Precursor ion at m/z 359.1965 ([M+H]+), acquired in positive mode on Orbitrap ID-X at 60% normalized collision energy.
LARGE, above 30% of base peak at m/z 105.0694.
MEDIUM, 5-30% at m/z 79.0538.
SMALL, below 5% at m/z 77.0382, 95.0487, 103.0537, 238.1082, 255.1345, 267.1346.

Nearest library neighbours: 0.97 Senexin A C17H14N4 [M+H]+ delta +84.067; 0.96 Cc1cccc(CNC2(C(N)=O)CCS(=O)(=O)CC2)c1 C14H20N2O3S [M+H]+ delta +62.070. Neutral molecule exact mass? 358.1906. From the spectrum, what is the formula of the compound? C21H22N6. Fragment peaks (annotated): 105.0694 C8H9+, 103.0537 C8H7+, 79.0538 C6H7+. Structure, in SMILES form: Cc1ccc(CNc2nc(Nc3ccc(C)cc3)c3cnn(C)c3n2)cc1.
